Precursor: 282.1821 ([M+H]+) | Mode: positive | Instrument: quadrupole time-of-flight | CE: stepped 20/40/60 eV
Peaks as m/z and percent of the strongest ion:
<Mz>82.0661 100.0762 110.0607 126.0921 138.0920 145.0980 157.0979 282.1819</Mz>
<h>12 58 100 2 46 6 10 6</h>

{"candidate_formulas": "C14H23N3O3 (+3.1 ppm), C8H24N7O2P (+6.8 ppm), C11H27N3O3S (-8.9 ppm); 12 CHNOPSFCl formulas within 10 ppm", "formula": "C14H23N3O3", "smiles": "CCc1noc(CC)c1CNC(=O)C1NCCOC1C"}
